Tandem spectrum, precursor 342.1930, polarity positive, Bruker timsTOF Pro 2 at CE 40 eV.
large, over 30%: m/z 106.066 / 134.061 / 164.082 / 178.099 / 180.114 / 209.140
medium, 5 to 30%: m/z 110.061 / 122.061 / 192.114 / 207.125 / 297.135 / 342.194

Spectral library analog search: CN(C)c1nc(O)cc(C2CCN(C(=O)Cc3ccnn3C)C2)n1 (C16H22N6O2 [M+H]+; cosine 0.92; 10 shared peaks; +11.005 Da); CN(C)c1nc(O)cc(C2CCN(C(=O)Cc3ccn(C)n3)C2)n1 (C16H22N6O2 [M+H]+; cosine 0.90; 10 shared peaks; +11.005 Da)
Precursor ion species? [M+H]+
Determine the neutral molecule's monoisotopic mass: 341.1852
Neutral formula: C18H23N5O2
PRECURSOR_FORMULA: C18H24N5O2+
Label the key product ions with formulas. 209.140 C10H17N4O+, 180.114 C9H14N3O+, 134.061 C8H8NO+
Suggested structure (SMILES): Cc1ccncc1CC(=O)N1CCC(c2cc(O)nc(N(C)C)n2)C1
